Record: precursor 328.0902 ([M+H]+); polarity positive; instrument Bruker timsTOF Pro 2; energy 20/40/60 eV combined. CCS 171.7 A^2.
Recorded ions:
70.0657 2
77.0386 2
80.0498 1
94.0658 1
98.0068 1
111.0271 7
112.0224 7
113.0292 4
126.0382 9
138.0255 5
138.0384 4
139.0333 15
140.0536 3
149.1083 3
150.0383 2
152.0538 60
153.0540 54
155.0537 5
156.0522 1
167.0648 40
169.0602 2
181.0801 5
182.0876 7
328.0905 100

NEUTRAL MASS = 327.0824
PRECURSOR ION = C12H18N5O2S2+
FRAGMENTS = 182.0876 C9H14N2S+, 181.0801 C9H13N2S+, 167.0648 C8H11N2S+, 152.0538 C8H10NS+, 139.0333 C6H7N2S+, 126.0382 C6H8NS+, 112.0224 C5H6NS+, 111.0271 C6H7S+
FORMULA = C12H17N5O2S2
RDBE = 7
GROUPS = sulfonamide; thiazole
SMILES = Cc1nc2c(s1)C(N(C)S(=O)(=O)c1cnn(C)n1)CCC2
